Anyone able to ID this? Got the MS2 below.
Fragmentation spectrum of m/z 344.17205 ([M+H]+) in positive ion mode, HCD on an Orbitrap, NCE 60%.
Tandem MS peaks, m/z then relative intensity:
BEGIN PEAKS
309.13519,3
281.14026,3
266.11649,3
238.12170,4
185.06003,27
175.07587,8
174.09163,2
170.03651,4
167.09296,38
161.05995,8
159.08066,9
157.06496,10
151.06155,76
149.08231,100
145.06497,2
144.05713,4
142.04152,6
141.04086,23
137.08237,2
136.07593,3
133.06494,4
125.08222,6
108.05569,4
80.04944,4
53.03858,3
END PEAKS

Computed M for [M+H]+: 344.17205 - 1.0073 = 343.1648
Against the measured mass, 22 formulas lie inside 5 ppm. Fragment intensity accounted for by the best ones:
C17H21N5O3 +1.0 ppm, 99%
C14H22FN5O4 -2.4 ppm, 86%
C12H22ClN9O +3.5 ppm, 75%
C11H22N9O2P +4.0 ppm, 97%
The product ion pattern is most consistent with C17H21N5O3 (mass error +1.0 ppm, RDBE 10).
With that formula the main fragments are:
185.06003 C12H9O2+, loss of C5H13N5O
170.03651 C11H6O2+, loss of C6H16N5O
159.08066 C11H11O+, loss of C6H11N5O2
157.06496 C11H9O+, loss of C6H13N5O2
151.06155 C6H7N4O+, loss of C11H15NO2
149.08231 C7H9N4+, loss of C10H13NO3
125.08222 C5H9N4+, loss of C12H13NO3
108.05569 C5H6N3+, loss of C12H16N2O3
80.04944 C5H6N+, loss of C12H16N4O3
So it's c12nc(CCCO)nn1C(c1ccc(OC)cc1)C(C(N)=O)=C(C)N2, which fits C17H21N5O3.
